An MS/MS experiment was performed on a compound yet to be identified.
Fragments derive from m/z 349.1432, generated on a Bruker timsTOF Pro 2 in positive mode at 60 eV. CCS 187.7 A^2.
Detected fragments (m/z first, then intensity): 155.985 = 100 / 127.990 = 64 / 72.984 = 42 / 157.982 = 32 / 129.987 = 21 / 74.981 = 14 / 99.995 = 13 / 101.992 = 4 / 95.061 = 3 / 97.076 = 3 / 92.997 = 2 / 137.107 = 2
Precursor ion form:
[M+H]+
What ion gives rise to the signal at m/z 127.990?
C5H3ClNO+
What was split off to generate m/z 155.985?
C11H19N3
Formula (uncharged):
C17H21ClN4O2
What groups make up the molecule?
amide; pyridine; piperidine; pyrazole; aryl chloride
Connectivity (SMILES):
CCOc1ncc(C(=O)N2CCCC(c3cc(C)[nH]n3)C2)cc1Cl
